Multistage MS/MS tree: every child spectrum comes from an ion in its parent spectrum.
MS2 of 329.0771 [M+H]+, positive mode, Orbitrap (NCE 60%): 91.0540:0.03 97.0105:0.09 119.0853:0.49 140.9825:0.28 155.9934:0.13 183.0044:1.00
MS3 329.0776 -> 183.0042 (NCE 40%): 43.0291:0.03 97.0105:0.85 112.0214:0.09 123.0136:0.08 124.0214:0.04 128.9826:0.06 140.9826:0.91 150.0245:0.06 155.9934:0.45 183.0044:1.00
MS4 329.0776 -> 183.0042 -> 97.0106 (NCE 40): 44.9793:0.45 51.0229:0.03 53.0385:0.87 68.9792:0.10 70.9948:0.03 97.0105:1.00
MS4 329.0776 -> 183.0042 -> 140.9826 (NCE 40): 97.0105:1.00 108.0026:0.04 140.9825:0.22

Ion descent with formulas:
C17H17N2OS2+ -(C10H10O)-> C7H7N2S2+ -(CH2N2)-> C6H5S2+
What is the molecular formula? C17H16N2OS2
What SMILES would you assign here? Cc1ccc(CC(=O)Nc2nc(-c3cccs3)cs2)c(C)c1
